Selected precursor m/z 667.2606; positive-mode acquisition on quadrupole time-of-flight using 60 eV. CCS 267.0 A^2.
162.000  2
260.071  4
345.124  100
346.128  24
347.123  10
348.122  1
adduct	[2M+Na]+
formula	C16H22N2O3S
fragments	345.124 C16H22N2NaO3S+
